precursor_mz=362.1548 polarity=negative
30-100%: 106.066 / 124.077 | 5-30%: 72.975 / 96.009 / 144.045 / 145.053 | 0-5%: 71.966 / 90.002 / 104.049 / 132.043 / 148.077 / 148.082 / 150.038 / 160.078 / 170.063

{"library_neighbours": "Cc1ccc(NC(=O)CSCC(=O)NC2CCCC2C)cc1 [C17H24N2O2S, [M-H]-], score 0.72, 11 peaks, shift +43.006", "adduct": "[M-H]-", "formula": "C18H25N3O3S", "smiles": "Cc1ccc(NC(=O)CSCC(=O)NC2CCCC(C(N)=O)C2)cc1", "instrument": "Bruker timsTOF Pro 2", "collision_energy": "60 eV", "ccs": "185.0"}
